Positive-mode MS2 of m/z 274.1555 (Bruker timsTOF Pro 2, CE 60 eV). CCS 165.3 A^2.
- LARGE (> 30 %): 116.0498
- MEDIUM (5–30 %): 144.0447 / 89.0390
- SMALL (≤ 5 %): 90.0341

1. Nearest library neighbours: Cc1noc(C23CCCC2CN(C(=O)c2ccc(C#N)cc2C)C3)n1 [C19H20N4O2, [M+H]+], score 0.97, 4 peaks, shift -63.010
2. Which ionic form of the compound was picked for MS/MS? [M+H]+
3. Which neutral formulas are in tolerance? C15H19N3O2 (+1.8 ppm), C12H23ClF3N (+4.1 ppm), C14H24ClNO2 (-4.9 ppm), C10H20ClN7 (+5.0 ppm); 12 CHNOPSFCl formulas within 10 ppm
4. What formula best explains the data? C15H19N3O2
5. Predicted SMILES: CN1CCOC(CNC(=O)c2ccc3cc[nH]c3c2)C1
